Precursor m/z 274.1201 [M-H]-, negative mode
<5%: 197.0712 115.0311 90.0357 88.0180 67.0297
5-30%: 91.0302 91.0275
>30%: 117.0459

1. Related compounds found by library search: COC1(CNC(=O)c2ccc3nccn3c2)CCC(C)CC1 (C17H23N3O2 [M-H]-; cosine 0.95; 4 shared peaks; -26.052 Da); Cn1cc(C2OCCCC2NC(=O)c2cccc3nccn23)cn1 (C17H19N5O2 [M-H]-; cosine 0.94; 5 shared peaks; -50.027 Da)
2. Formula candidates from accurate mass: C14H17N3O3 (+1.4 ppm), C11H18FN3O4 (-2.8 ppm), C13H22ClNO3 (-5.3 ppm), C14H17F4N (-8.5 ppm); 16 CHNOPSFCl formulas within 10 ppm
3. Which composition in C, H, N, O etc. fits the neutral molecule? C14H17N3O3
4. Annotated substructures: carboxylic acid; amide; pyridine; imidazole
5. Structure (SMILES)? CC(C)(CCC(=O)O)NC(=O)c1ccc2nccn2c1
6. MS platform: Bruker timsTOF Pro 2
7. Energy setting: 60 eV
8. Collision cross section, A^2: 165.8
